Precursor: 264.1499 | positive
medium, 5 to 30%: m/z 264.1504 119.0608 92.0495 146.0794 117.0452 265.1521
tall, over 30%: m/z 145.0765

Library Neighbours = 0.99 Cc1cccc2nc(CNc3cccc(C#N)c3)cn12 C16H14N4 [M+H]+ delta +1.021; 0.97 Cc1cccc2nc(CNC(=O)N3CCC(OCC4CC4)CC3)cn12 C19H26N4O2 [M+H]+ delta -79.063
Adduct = [M+H-CH3OH]+
Candidate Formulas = C18H21N3O (+1.3 ppm), C8H22FN9S (-4.9 ppm), C12H23F2N3O3 (-6.5 ppm), C13H27FNO3P (-8.2 ppm); 15 CHNOPSFCl formulas within 10 ppm
Formula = C18H21N3O
Precursor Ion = C17H18N3+
Groups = methoxy; aniline nitrogen; benzene ring; pyridine; imidazole
Smiles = COC(C)c1cccc(NCc2cn3c(C)cccc3n2)c1
Name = 3-(1-methoxyethyl)-N-({5-methylimidazo[1,2-a]pyridin-2-yl}methyl)aniline
Instrument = Bruker timsTOF Pro 2
Collision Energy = 20/40/60 eV combined
Ccs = 163.5
